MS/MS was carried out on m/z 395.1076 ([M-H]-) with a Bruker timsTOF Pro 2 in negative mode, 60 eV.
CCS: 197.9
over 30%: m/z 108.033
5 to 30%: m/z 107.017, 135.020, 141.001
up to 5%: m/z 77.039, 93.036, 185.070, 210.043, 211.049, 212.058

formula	C21H20N2O4S
groups	amide, benzene ring, pyridine
smiles	O=C(Nc1ccc(Oc2ccccc2)cn1)c1ccccc1S(=O)(=O)C(C)C
